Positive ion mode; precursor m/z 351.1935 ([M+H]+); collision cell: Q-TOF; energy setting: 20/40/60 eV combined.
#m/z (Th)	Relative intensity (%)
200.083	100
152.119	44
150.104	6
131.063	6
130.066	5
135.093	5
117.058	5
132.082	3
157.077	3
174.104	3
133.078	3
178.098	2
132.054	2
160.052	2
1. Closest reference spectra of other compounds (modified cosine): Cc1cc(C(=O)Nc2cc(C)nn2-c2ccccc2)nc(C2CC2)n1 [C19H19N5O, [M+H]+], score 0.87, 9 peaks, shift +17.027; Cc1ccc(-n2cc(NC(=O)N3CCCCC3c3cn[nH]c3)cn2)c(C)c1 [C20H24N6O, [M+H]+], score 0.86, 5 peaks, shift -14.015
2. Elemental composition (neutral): C19H22N6O
3. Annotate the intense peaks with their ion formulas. 200.083 C11H10N3O+; 152.119 C8H14N3+; 150.104 C8H12N3+
4. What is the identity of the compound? N-(5-methyl-1-phenyl-1H-pyrazol-3-yl)-4-(1H-pyrazol-5-yl)piperidine-1-carboxamide
5. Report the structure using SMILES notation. c1c(NC(=O)N2CCC(c3ccn[nH]3)CC2)nn(-c2ccccc2)c1C
